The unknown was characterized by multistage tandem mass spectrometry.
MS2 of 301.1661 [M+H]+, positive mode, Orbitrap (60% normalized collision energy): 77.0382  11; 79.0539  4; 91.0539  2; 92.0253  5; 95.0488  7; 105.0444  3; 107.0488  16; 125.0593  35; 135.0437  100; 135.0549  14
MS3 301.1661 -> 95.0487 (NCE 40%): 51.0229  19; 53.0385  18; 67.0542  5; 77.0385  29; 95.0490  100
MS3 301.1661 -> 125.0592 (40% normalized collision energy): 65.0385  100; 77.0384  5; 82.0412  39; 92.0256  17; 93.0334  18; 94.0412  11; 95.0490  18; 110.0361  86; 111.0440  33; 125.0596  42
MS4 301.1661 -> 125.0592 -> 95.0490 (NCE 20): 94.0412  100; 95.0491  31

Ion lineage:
C16H21N4O2+ -(C10H14N4O)-> C6H7O+
1. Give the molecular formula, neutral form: C16H20N4O2
2. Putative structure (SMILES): COc1cccc(C(=O)N2CCn3c(nnc3C(C)C)C2)c1
3. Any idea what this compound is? 7-(3-METHOXYBENZOYL)-3-(PROPAN-2-YL)-5H,6H,7H,8H-[1,2,4]TRIAZOLO[4,3-A]PYRAZINE
